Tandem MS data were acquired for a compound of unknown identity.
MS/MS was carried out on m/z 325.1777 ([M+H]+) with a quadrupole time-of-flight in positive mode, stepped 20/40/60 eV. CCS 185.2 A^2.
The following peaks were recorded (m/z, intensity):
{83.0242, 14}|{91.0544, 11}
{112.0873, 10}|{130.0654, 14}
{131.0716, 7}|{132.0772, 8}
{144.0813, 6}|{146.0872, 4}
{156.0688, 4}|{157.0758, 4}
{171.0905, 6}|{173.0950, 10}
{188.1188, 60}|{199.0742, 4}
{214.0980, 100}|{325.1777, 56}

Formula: C17H20N6O
Canonical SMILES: Cc1ccccc1-c1cc(NC(=O)Nc2c(C)n[nH]c2C)n(C)n1
